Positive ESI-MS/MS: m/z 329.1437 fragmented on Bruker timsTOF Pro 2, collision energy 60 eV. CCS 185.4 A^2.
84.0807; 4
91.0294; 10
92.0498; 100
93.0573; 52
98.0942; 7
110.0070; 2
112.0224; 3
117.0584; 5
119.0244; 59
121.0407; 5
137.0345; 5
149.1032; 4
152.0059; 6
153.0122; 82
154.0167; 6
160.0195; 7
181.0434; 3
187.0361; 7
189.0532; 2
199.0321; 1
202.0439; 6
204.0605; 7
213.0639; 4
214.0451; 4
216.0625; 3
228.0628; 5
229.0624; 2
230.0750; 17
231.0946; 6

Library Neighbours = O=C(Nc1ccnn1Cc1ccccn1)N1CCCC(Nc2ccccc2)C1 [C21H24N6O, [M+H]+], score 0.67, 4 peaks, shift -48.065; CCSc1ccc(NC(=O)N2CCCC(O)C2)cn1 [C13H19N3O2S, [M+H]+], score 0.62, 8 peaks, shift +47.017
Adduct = [M+H]+
Formula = C17H20N4OS
Smiles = CCSc1ccc(NC(=O)N(Cc2ccccn2)C2CC2)cn1
